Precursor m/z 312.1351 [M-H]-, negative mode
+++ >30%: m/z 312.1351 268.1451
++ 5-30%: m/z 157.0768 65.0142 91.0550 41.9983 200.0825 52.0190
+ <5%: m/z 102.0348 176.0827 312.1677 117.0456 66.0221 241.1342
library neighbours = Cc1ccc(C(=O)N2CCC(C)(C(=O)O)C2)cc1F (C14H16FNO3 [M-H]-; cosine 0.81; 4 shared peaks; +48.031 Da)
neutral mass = 313.1426
candidate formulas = C17H19N3O3 (-0.8 ppm), C8H21FN7O3P (-1.2 ppm), C13H23F3NO2P (+1.7 ppm); 18 CHNOPSFCl formulas within 5 ppm
formula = C17H19N3O3
neutral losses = CO2 (carbon dioxide) to 268.1451
smiles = O=C(O)C1CCCN(C(=O)c2cnn(Cc3ccccc3)c2)C1
instrument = Orbitrap ID-X, MSn scans merged into one pseudo-MS2
collision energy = stepped or merged NCE 20/30/40/60
